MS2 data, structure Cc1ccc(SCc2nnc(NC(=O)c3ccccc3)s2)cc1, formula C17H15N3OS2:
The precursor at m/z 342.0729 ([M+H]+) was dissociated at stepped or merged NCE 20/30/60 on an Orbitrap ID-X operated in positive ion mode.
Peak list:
strong (>30%): 105.0331
medium (5-30%): 95.0487 218.0382 342.0724
